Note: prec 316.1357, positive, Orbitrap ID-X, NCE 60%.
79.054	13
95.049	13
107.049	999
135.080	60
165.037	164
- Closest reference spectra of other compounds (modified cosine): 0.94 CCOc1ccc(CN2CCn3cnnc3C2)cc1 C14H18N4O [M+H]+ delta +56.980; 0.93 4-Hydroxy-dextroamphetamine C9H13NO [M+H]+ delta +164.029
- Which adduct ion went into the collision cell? [M+H]+
- Formulas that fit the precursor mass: C18H21NO2S (-2.8 ppm), C16H15F2N5 (-3.6 ppm), C10H23ClFN5OS (-3.7 ppm), C12H26ClNO4S (+4.2 ppm), C11H21N7S2 (-5.0 ppm); 23 CHNOPSFCl formulas within 5 ppm
- Composition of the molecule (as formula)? C18H21NO2S
- Fragment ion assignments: 165.037 C9H9OS+, 135.080 C9H11O+, 107.049 C7H7O+
- Molecular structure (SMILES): CCOc1ccc(CNC(=O)c2cc3c(s2)CCCC3)cc1
